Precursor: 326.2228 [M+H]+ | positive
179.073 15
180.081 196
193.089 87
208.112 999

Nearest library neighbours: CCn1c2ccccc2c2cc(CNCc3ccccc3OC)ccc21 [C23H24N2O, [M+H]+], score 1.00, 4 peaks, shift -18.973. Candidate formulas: C20H27N3O (+0.3 ppm), C10H25F2N9O (+1.6 ppm), C17H28FN3O2 (-3.2 ppm), C18H32NO2P (-4.7 ppm); 7 CHNOPSFCl formulas within 5 ppm. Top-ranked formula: C20H27N3O. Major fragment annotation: 208.112 C15H14N+, 193.089 C14H11N+, 180.081 C13H10N+. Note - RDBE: 9. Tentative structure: CCn1c2ccccc2c2cc(CNCCNCC(C)O)ccc21. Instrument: Orbitrap ID-X. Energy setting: NCE 60%.
